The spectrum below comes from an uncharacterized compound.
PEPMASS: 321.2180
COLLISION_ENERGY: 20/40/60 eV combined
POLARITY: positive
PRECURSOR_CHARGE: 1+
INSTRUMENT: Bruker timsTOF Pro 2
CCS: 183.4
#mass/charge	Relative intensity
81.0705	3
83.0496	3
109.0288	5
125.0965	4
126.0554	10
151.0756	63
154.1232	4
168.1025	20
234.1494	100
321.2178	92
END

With [M+H]+ as the ion type, we get M = 321.2180 - 1.0073 = 320.2107.
Of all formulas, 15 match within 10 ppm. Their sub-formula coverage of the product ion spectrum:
C18H28N2O3 +2.3 ppm, 100%
C12H29N6O2P +5.5 ppm, 68%
C11H25FN8O2 +7.1 ppm, 68%
Of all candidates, C18H28N2O3 explains the product ions best (+2.3 ppm, RDBE 6).
Observed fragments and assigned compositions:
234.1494 C14H20NO2+, loss of C4H9NO
168.1025 C9H14NO2+, loss of C9H15NO
151.0756 C9H11O2+, loss of C9H18N2O
126.0554 C6H8NO2+, loss of C12H21NO
109.0288 C6H5O2+, loss of C12H24N2O
Parts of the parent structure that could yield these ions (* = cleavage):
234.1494 *C1CCCC1NC(=O)c1cc(C(C)C)oc1C
168.1025 *NC(=O)c1cc(C(C)C)oc1C
151.0756 *C(=O)c1cc(C(C)C)oc1C
126.0554 *NC(=O)c1cc(*)oc1C
Hence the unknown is c1(C)oc(C(C)C)cc1C(=O)NC1CCCC1N1CCC(O)C1, corresponding to C18H28N2O3.
Can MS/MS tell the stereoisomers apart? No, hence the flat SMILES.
